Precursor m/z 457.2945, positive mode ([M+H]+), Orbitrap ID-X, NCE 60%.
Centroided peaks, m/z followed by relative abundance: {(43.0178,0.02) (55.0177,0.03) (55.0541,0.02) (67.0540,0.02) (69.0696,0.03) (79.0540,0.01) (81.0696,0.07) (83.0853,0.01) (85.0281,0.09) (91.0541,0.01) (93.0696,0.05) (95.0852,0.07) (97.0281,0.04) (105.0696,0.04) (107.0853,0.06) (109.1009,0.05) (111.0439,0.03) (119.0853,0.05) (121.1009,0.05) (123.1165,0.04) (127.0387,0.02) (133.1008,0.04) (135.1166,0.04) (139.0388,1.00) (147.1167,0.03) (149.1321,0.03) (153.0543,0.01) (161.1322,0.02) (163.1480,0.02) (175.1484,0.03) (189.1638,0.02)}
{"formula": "C28H40O5", "fragments": "139.0388 C7H7O3+; 119.0853 C9H11+; 109.1009 C8H13+; 107.0853 C8H11+; 95.0852 C7H11+; 93.0696 C7H9+; 85.0281 C4H5O2+; 81.0696 C6H9+", "rdbe": "9", "class": "Naphthopyrans", "smiles": "CC(=O)OC1CCC2(C)C(CCC3(C)C4Cc5c(oc(C)cc5=O)OC4(C)CCC32)C1(C)C", "name": "Chevalone C", "reported_from": "Aspergillus chevalieri"}
